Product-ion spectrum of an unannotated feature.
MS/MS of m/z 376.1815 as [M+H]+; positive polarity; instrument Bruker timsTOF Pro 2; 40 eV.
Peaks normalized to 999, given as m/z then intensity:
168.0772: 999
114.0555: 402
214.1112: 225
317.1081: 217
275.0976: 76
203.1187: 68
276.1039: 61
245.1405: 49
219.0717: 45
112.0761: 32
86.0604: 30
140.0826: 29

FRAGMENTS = 317.1081 C15H17N4O2S+, 275.0976 C13H15N4OS+, 245.1405 C13H17N4O+, 219.0717 C10H11N4S+, 214.1112 C8H16N5S+
FORMULA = C18H25N5O2S
RDBE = 9
SMILES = C(Sc1nnc(N2CCOCC2)n1-c1ccccc1C)C(=O)NCCC
